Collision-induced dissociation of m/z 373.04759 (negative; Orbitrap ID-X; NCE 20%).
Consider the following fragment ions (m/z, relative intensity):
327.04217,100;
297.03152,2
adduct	[M+HCOO]-
neutral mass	328.0494
formula	C13H14Cl2N4O2
rdbe	8
groups	amide; alcohol; benzene ring; aryl chloride
smiles	CC(NC(=O)Cn1cc(CO)nn1)c1ccc(Cl)cc1Cl
